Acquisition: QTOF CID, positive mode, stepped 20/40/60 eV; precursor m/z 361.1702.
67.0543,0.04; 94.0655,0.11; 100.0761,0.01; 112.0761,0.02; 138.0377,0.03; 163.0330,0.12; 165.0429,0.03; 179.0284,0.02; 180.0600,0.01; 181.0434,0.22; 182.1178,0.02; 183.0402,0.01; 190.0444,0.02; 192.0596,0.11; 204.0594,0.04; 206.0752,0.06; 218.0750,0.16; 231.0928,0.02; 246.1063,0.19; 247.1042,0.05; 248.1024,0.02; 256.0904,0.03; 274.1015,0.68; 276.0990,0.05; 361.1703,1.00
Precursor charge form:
[M+H]+
Give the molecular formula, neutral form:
C18H24N4O2S
Proposed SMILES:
Cc1sc2ncnc(N3CCCC(C(=O)N4CCOCC4)C3)c2c1C
